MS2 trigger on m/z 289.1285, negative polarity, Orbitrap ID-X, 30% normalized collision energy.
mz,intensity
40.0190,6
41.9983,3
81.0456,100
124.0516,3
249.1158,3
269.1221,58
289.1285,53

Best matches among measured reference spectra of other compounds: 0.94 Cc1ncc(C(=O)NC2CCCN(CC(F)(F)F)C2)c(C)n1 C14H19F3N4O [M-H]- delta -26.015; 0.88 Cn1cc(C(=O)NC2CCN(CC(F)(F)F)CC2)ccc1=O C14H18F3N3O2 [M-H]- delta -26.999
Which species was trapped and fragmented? [M-H]-
So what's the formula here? C12H17F3N4O
Write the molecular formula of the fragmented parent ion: C12H16F3N4O-
Which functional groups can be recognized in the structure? amide; tertiary amine; pyrrolidine; pyrazole; trifluoromethyl
SMILES: C1C(CNC(=O)c2cc(C)[nH]n2)CCN1CC(F)(F)F
Which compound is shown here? 3-methyl-N-{[1-(2,2,2-trifluoroethyl)pyrrolidin-3-yl]methyl}-1H-pyrazole-5-carboxamide
